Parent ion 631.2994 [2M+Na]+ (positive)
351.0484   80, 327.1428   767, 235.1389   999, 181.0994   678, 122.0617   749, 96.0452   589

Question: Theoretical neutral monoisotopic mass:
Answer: 304.1535
Question: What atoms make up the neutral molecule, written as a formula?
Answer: C15H20N4O3
Question: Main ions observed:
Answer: 327.1428 C15H20N4NaO3+; 122.0617 C7H8NO+; 96.0452 C5H6NO+
Question: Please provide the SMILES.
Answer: CCc1[nH]ccc1C(=O)NC1COCC1Oc1cnn(C)c1
Question: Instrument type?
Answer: Bruker timsTOF Pro 2
Question: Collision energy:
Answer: 60 eV
Question: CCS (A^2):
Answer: 237.7
